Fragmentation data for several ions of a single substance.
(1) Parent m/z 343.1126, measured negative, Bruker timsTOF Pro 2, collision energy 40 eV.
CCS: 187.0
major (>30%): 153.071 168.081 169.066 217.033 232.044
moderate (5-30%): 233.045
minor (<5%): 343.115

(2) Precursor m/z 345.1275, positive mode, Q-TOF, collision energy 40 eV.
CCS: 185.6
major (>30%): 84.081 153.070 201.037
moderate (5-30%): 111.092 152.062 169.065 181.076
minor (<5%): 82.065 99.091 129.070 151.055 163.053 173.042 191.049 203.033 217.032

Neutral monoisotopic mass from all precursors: 344.1199 from 343.1126 as [M-H]-, 344.1202 from 345.1275 as [M+H]+.
Q: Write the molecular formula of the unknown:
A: C18H20N2O3S
Q: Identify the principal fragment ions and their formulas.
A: from the [M+H]+ precursor, 201.037 C12H9OS+, 153.070 C12H9+, 152.062 C12H8+, 111.092 C6H11N2+, 84.081 C5H10N+
Q: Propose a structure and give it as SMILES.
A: O=C1NCCCCC1NS(=O)(=O)c1ccc(-c2ccccc2)cc1
